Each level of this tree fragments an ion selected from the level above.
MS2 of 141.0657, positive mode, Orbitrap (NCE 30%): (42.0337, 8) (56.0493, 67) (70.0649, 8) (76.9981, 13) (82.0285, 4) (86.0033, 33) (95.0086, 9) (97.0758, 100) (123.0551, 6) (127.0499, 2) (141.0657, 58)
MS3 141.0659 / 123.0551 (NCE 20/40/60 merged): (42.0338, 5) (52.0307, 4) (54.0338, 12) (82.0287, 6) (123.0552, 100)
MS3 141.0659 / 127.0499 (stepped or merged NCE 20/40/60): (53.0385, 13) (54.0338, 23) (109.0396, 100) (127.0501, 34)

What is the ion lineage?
C6H9N2O2+, minus H2O gives C6H7N2O+
C6H9N2O2+, minus CH2 gives C5H7N2O2+
1. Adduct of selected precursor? [M+H]+
2. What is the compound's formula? C6H8N2O2
3. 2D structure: OC(=O)c1cc(C)nn1C
